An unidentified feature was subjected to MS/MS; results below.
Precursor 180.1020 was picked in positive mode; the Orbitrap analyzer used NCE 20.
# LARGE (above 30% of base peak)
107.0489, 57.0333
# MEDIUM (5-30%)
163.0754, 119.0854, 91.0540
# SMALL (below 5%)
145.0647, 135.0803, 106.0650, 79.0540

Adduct [M+H]+ -> M = 180.1020 - 1.0073 = 179.0947 Da
Restricting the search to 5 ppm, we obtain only C10H13NO2 (deviation +0.5 ppm, RDBE 5).
Candidate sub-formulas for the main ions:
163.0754 C10H11O2+, loss of ammonia (H3N)
119.0854 C9H11+, loss of CH3NO2
91.0540 C7H7+, loss of C3H7NO2; benzyl/tropylium
79.0540 C6H7+, loss of C4H7NO2
57.0333 C3H5O+, loss of C7H9NO
Substructure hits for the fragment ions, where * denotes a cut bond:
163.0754 *C(c1ccccc1)C(C)C(=O)O
119.0854 *C(C)C(*)c1ccccc1
91.0540 *C(*)c1ccccc1
79.0540 *c1ccccc1
Compound: CC(C(=O)O)C(N)c1ccccc1; Formula: C10H13NO2
